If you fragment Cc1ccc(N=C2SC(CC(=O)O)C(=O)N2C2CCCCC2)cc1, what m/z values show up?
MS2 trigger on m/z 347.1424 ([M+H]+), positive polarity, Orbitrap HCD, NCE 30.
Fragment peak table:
133.0763:32[C8H9N2+] 219.0588:76[C11H11N2OS+] 247.0535:394[C12H11N2O2S+] 265.0640:1000[C12H13N2O3S+]
